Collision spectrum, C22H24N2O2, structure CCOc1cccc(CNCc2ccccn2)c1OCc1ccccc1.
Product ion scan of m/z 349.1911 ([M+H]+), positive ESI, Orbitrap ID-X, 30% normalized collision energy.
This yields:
91.0538:100 105.0696:16 121.0758:13 166.0860:24 167.0854:40 195.0804:63 213.0911:17 241.1225:28
